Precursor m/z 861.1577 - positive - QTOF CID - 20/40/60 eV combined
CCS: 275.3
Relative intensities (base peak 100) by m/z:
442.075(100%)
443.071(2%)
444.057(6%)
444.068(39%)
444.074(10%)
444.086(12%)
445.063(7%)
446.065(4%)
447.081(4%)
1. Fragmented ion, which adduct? [2M+Na]+
2. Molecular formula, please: C19H22BrN3O3
